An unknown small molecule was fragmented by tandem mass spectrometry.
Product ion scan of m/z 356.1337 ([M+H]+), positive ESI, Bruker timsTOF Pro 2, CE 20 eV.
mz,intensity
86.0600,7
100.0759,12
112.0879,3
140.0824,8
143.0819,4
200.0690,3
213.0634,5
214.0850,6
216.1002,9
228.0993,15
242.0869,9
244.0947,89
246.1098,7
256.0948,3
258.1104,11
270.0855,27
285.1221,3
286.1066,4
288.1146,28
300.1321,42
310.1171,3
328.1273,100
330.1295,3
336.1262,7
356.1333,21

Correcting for [M+H]+, the parent compound comes out at 356.1337 - 1.0073 = 355.1264 Da.
Elemental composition C15H16F3N5O2 (+2.3 ppm, RDBE 9), picked from 74 formulas within 10 ppm.
Peak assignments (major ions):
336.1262 C15H16F2N5O2+, loss of hydrogen fluoride (FH)
258.1104 C13H15F3NO+, loss of C2H2N4O
244.0947 C12H13F3NO+, loss of C3H4N4O
228.0993 C12H13F3N+, loss of C3H4N4O2
216.1002 C11H13F3N+, loss of C4H4N4O2
100.0759 C5H10NO+, loss of C10H7F3N4O; methylene-morpholinium
86.0600 C4H8NO+, loss of C11H9F3N4O
Cleavage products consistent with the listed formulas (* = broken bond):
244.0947 *N1CC(c2cccc(C(F)(F)F)c2)OCC1C
100.0759 *C1CN(*)C(C)CO1
Correct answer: c1(C(F)(F)F)cccc(C2CN(C(=O)Cn3cnnn3)C(C)CO2)c1 with formula C15H16F3N5O2
